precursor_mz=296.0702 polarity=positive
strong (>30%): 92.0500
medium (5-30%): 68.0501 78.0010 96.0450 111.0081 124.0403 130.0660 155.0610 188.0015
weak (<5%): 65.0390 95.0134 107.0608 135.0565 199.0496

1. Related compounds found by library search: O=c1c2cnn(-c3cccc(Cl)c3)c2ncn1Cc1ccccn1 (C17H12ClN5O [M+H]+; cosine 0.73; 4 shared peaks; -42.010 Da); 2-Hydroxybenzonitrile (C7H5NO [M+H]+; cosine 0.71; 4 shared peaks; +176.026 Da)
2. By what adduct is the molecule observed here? [M+H]+
3. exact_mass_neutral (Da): 295.0627
4. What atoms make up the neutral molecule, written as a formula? C12H13N3O4S
5. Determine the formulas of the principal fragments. 188.0015 C6H6NO4S+; 92.0500 C6H6N+; 68.0501 C4H6N+
6. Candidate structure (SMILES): CNS(=O)(=O)c1ccc(C(=O)NCc2ccccn2)o1
7. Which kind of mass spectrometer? Bruker timsTOF Pro 2
8. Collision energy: 40 eV
9. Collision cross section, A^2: 170.3
